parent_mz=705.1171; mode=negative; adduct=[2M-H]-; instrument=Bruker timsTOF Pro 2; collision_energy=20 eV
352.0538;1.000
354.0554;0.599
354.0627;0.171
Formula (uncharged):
C16H20BrNO3
For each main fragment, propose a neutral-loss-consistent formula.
352.0538 C16H19BrNO3-
